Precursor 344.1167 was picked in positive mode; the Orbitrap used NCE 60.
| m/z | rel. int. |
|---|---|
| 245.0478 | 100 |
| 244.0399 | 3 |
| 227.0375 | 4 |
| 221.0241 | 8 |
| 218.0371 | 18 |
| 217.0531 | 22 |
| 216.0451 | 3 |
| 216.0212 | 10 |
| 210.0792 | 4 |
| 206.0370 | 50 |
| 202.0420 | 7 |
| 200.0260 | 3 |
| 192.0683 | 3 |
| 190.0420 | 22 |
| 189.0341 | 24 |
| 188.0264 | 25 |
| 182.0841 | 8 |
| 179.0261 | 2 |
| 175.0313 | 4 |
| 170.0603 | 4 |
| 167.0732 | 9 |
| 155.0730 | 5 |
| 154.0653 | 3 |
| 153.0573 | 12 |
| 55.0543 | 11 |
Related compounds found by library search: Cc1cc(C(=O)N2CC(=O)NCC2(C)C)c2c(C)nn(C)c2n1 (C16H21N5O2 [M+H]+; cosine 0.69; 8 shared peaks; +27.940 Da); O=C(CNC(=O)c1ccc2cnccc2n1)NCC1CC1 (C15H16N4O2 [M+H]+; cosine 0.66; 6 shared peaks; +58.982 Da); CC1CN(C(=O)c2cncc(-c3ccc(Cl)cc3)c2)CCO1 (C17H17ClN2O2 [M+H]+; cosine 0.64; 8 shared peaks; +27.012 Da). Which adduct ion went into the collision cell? [M+H]+. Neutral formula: C18H18ClN3O2. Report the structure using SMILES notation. N(CC1CC1)C(=O)CNC(=O)c1cncc(-c2ccc(Cl)cc2)c1. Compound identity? 2-{[5-(4-chlorophenyl)pyridin-3-yl]formamido}-N-(cyclopropylmethyl)acetamide.
